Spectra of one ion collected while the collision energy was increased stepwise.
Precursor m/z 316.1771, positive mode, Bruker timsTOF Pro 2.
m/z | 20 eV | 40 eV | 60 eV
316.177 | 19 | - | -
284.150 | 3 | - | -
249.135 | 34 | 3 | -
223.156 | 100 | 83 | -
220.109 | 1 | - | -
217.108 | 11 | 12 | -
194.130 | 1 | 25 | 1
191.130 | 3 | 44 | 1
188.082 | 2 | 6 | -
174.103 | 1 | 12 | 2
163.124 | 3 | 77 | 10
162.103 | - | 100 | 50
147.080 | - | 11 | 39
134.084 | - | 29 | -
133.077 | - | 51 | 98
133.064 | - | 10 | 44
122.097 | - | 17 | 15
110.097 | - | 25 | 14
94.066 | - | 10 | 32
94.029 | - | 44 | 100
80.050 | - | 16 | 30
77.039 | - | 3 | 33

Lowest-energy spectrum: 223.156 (C11H19N4O+) on top. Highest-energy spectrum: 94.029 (C5H4NO+) on top.
How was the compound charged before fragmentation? [M+H]+. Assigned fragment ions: 249.135 C12H17N4O2+, 223.156 C11H19N4O+, 217.108 C11H13N4O+, 194.130 C10H16N3O+, 191.130 C10H15N4+, 174.103 C10H12N3+, 163.124 C10H15N2+, 162.103 C9H12N3+. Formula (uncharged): C16H21N5O2. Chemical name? 5-[(3R,4R)-4-cyclopropyl-1-(1H-pyrrole-2-carbonyl)pyrrolidin-3-yl]-3-(methoxymethyl)-1H-1,2,4-triazole. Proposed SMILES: O(C)Cc1n[nH]c(C2CN(C(=O)c3ccc[nH]3)CC2C2CC2)n1.
